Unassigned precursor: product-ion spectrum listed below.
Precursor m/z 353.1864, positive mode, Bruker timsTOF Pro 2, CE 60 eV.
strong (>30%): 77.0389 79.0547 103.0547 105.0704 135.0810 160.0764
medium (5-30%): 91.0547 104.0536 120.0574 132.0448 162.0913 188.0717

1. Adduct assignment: [M+H]+
2. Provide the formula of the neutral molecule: C21H24N2O3
3. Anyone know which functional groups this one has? amide; lactam; methoxy; benzene ring
4. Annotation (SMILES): COc1ccccc1C(C)N(C)C(=O)c1cccc(N2CCCC2=O)c1
